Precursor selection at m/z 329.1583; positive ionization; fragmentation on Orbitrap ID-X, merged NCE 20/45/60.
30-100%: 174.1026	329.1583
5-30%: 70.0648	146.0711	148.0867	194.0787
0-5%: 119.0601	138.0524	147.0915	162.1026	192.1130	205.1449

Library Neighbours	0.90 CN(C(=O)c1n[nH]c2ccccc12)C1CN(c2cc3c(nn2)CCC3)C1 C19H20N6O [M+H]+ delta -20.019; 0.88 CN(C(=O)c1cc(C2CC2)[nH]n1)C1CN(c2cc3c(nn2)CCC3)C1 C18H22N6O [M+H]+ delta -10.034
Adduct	[M+H]+
Formula	C15H19F3N4O
Smiles	CN(C(=O)CCC(F)(F)F)C1CN(c2cc3c(nn2)CCC3)C1
